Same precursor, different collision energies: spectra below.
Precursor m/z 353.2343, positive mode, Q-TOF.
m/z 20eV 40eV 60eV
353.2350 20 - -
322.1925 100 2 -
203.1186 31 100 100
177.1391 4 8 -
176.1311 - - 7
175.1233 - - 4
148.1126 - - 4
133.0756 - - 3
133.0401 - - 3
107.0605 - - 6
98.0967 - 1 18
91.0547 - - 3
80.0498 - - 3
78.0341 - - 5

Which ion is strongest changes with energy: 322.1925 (C20H24N3O+) at the low end, 203.1186 (C12H15N2O+) at the high end.
Ionization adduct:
[M+H]+
Assign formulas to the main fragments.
322.1925 C20H24N3O+; 203.1186 C12H15N2O+; 98.0967 C6H12N+
Formula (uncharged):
C21H28N4O
Structure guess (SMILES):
CNCc1ccc(CNC(=O)c2ccc(N3CCC(C)CC3)nc2)cc1
Compound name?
N-({4-[(methylamino)methyl]phenyl}methyl)-6-(4-methylpiperidin-1-yl)pyridine-3-carboxamide
